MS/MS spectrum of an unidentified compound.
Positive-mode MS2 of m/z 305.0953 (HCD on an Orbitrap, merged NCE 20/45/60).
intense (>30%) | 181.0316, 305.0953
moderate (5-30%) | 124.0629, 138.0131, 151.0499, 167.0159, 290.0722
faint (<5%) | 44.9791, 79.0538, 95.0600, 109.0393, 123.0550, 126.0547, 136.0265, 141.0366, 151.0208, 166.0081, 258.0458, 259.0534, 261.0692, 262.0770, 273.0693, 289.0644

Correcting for [M+H]+, the parent compound comes out at 305.0953 - 1.0073 = 304.0880 Da.
My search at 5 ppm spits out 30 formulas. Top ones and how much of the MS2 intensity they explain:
C15H16N2O3S -0.5 ppm, 100%
C9H17N6O2PS +2.9 ppm, 92%
C12H17FN2O4S -4.2 ppm, 98%
C8H13FN8O2S +4.6 ppm, 92%
Fragment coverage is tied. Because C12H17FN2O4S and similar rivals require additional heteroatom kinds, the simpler C15H16N2O3S is chosen (-0.5 ppm; RDBE 9).
Assign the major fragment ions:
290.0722 C14H14N2O3S+, loss of a methyl radical (CH3)
181.0316 C9H9O2S+, loss of C6H8N2O
167.0159 C8H7O2S+, loss of C7H10N2O
151.0499 C7H7N2O2+, loss of C8H10OS
138.0131 C7H6OS+, loss of C8H11N2O2
124.0629 C6H8N2O+, loss of C9H9O2S
109.0393 C5H5N2O+, loss of C10H12O2S
Bond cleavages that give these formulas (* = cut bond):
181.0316 *C(=O)c1ccc(SC)cc1OC
151.0499 *C(=O)Nc1ccc(OC)nc1
124.0629 *Nc1ccc(OC)nc1
109.0393 *Nc1ccc(O*)nc1
The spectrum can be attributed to 2-methoxy-N-(6-methoxy-3-pyridinyl)-4-(methylsulfanyl)benzamide, C15H16N2O3S, COc1ccc(NC(=O)c2ccc(SC)cc2OC)cn1.
